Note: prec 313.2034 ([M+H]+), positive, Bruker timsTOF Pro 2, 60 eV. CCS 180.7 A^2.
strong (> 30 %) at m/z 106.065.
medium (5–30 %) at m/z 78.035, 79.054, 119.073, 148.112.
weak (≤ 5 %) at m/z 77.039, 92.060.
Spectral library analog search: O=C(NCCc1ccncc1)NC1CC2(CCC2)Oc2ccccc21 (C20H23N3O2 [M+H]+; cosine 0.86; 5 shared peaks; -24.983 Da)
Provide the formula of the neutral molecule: C18H24N4O
Structural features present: aniline nitrogen; urea; benzene ring; pyridine
SMILES: c1cc(CNC(=O)NC(C)c2ccccn2)ccc1NCCC
What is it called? 3-{[4-(propylamino)phenyl]methyl}-1-[1-(pyridin-2-yl)ethyl]urea
